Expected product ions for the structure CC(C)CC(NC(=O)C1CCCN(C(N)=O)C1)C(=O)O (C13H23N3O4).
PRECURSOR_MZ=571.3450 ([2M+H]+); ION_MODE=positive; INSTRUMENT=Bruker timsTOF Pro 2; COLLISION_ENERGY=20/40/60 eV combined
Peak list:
strong (>30%): 223.1454 [C12H19N2O2+] 286.1770 [C13H24N3O4+]
medium (5-30%): 155.0819 [C7H11N2O2+] 167.0823 [C8H11N2O2+] 240.1715 [C12H22N3O2+] 241.1555 [C12H21N2O3+] 269.1501 [C13H21N2O4+]
weak (<5%): 86.0972 [C5H12N+] 251.1397 [C13H19N2O3+] 268.1666 [C13H22N3O3+]
Collision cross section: 228.8
